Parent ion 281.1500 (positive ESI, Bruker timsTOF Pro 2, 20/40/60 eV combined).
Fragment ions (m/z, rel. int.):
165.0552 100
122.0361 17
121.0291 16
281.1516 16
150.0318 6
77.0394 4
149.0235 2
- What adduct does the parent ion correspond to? [M+H]+
- Looking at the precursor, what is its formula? C14H21N2O4+
- Fragment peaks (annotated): 165.0552 C9H9O3+, 122.0361 C7H6O2+, 121.0291 C7H5O2+, 77.0394 C6H5+
- Precursor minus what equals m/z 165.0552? C5H12N2O
- So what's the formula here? C14H20N2O4
- Detected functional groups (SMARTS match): amide; methoxy; primary amine; benzene ring; morpholine
- Compound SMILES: COc1cccc(C(=O)N2CCOC(CN)C2)c1OC
- Proper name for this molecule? 1-[4-(2,3-dimethoxybenzoyl)morpholin-2-yl]methanamine
